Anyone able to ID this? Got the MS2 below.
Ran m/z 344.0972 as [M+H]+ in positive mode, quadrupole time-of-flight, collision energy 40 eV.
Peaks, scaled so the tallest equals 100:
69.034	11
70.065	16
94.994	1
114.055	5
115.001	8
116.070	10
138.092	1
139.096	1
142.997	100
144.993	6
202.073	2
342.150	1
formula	C15H18FNO5S
smiles	CC(CC(=O)N1CCCC1C(=O)O)S(=O)(=O)c1ccc(F)cc1
